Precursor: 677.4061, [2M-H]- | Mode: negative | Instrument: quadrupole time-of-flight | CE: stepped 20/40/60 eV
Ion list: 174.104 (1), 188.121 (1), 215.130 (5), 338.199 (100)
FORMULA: C19H25N5O
FRAGMENTS: 338.199 C19H24N5O-; 215.130 C12H15N4-
GROUPS: tertiary amine, pyrrolidine
SMILES: c1(C2CN(Cc3cnc(C4CC4)o3)CC2C2CC2)nc(C2CC2)n[nH]1
